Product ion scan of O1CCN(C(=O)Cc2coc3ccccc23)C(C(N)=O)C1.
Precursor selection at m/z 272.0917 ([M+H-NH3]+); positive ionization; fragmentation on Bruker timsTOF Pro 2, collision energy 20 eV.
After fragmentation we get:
>30%: 244.0970 / 86.0601
5-30%: 131.0493
<5%: 159.0413
Collision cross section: 154.4
